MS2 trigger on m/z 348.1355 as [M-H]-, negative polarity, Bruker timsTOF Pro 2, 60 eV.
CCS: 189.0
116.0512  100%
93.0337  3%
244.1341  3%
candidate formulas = C20H19N3O3 (+0.4 ppm), C13H25ClN5O2P (-1.9 ppm), C11H24N7O2PS (-6.3 ppm), C20H19F4N (-7.4 ppm); 64 CHNOPSFCl formulas within 10 ppm
formula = C20H19N3O3
rdbe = 13
groups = ester; amide; methoxy; benzene ring; pyrazole
smiles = C(=O)(OC)c1cc(C(=O)Nc2c(C)cccc2C)n(-c2ccccc2)n1
